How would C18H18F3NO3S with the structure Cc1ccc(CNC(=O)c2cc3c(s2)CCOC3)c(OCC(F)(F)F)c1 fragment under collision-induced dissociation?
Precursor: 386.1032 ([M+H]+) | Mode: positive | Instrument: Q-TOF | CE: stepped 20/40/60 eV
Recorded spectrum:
77.0395 / 10, 79.0550 / 12, 103.0548 / 10 C8H7+, 105.0704 / 64 C8H9+, 109.0112 / 3, 137.0062 / 16, 167.0167 / 84, 196.0435 / 7, 203.0685 / 100 C10H10F3O+, 386.1037 / 19 C18H19F3NO3S+
